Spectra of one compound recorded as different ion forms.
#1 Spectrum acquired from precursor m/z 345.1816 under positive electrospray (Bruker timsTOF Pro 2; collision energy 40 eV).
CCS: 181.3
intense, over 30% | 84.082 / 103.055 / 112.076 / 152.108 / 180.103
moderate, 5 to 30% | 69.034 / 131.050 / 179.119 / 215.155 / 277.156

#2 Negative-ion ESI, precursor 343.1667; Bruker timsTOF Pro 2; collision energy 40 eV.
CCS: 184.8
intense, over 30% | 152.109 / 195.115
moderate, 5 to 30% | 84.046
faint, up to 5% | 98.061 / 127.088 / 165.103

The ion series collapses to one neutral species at 344.1743 from 345.1816 as [M+H]+, 344.1740 from 343.1667 as [M-H]-.
Give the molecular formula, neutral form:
C19H24N2O4
Annotated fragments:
from the [M+H]+ precursor, 180.103 C10H14NO2+, 152.108 C9H14NO+, 112.076 C6H10NO+, 103.055 C8H7+, 84.082 C5H10N+
Predicted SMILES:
OC(=O)C(CNC(=O)C1CCCN(C(=O)C2CC2)C1)c1ccccc1
